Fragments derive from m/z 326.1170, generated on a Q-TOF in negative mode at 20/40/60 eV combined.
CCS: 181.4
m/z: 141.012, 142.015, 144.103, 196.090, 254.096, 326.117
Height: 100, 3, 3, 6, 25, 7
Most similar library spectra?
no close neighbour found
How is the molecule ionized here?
[M-H]-
Formulas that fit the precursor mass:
C16H22ClNO4 (+1.7 ppm), C15H22NO5P (+2.2 ppm), C12H20F3N3O2S (+4.4 ppm), C14H18F5NO2 (-4.6 ppm); 50 CHNOPSFCl formulas within 10 ppm
What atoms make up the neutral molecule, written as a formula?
C16H22ClNO4
List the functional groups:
carboxylic acid; amide; benzene ring; aryl chloride
Structure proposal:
Cc1c(Cl)cccc1OCC(=O)N(CCC(=O)O)CC(C)C
